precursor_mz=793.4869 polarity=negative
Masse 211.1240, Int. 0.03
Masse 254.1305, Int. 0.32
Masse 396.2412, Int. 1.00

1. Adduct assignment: [2M-H]-
2. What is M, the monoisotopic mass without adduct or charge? 397.2478
3. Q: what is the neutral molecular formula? C22H31N5O2
4. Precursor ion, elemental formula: C44H61N10O4-
5. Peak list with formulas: 396.2412 C22H30N5O2-; 254.1305 C15H16N3O-
6. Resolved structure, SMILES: O=C(NC(c1nc2ccccc2[nH]1)C1CCCCC1)N1CC(N2CCC(O)C2)C1
7. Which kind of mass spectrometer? Bruker timsTOF Pro 2
8. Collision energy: 40 eV
9. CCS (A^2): 277.6
